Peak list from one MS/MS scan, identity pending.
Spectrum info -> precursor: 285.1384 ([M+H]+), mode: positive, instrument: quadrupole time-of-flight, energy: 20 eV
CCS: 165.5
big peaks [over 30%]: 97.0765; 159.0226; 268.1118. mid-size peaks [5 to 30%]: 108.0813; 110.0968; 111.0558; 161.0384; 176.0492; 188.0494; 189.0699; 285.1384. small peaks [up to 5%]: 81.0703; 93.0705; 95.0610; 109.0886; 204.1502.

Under [M+H]+, neutral M equals 285.1384 - 1.0073 = 284.1311 Da.
Q: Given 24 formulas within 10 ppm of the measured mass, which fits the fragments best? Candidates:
C12H17F5N2 -0.2 ppm, 94%
C10H14F2N8 +0.6 ppm, 94%
C20H16N2 -0.8 ppm, 57%
C12H20N4O2S +1.5 ppm, 99%
C11H22ClFN2O3 +2.9 ppm, 64%
Fragments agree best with C12H20N4O2S, which has 5 rings plus double bonds and a +1.5 ppm error.
Product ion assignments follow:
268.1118 C12H18N3O2S+, loss of ammonia (H3N)
189.0699 C7H13N2O2S+, loss of C5H8N2
188.0494 C6H10N3O2S+, loss of C6H11N
176.0492 C5H10N3O2S+, loss of C7H11N
161.0384 C5H9N2O2S+, loss of C7H12N2
159.0226 C5H7N2O2S+, loss of C7H14N2
110.0968 C7H12N+, loss of C5H9N3O2S
108.0813 C7H10N+, loss of C5H11N3O2S
97.0765 C5H9N2+, loss of C7H12N2O2S
Which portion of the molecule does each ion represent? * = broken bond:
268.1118 *C1CN(S(=O)(=O)c2c(C)cnn2C)CC12CCC2
189.0699 *S(=O)(=O)N1CC(N)C2(CCC2)C1
176.0492 *N(*)S(=O)(=O)c1c(C)cnn1C
161.0384 *S(=O)(=O)c1c(C)cnn1C
With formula C12H20N4O2S, the structure that explains the spectrum is O=S(=O)(c1c(C)cnn1C)N1CC(N)C2(CCC2)C1.
